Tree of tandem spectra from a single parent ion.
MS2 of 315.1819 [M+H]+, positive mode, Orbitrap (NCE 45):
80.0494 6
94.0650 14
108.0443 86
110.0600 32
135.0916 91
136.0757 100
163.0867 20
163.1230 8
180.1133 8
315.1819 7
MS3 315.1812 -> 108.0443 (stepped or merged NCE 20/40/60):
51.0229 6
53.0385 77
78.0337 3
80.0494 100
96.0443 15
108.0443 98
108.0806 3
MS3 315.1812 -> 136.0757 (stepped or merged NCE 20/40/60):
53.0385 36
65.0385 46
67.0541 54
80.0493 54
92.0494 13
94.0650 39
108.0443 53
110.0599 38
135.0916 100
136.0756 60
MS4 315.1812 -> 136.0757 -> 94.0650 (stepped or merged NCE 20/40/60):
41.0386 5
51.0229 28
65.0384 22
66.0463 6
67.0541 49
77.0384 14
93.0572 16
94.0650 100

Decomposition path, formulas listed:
C17H23N4O2+ -(C11H17N3O)-> C6H6NO+
C17H23N4O2+ -(C9H13N3O)-> C8H10NO+ -(C2H2O)-> C6H8N+
{"formula": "C17H22N4O2", "smiles": "CCOc1ncccc1CNC(=O)C1CCc2nc(C)[nH]c2C1"}
